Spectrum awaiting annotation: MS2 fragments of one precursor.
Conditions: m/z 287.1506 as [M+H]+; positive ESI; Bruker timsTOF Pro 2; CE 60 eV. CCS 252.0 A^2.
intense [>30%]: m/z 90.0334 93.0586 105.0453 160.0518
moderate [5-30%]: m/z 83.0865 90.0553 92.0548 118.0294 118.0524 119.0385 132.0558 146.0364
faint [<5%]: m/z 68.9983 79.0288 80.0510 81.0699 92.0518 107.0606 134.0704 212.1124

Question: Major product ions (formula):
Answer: 160.0518 C8H6N3O+, 132.0558 C7H6N3+, 105.0453 C6H5N2+, 93.0586 C6H7N+, 90.0334 C6H4N+
Question: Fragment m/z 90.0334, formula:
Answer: C6H4N+
Question: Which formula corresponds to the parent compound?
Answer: C15H18N4O2
Question: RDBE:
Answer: 9
Question: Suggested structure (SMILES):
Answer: NC(=O)Nc1ccc(-c2noc(CC3CCCC3)n2)cc1
